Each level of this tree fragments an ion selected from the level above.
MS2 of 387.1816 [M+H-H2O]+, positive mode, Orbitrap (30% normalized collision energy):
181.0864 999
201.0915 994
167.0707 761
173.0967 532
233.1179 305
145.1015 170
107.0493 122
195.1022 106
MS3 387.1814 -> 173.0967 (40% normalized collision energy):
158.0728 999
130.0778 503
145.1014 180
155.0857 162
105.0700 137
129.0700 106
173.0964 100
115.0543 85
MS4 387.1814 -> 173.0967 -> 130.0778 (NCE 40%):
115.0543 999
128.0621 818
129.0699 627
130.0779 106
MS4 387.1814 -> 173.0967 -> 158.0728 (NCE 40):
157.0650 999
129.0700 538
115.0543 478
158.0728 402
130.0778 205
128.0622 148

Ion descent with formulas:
C22H27O6+ -(C10H14O5)-> C12H13O+ -(C2H3O)-> C10H10+
C22H27O6+ -(C10H14O5)-> C12H13O+ -(CH3)-> C11H10O+
FORMULA	C22H28O7
NP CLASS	Shikimates and Phenylpropanoids > Lignans > Furanoid lignans
SMILES	COc1cc(C2OC(c3cc(OC)c(O)c(OC)c3)C(C)C2C)cc(OC)c1O
NAME	Fragransin B2
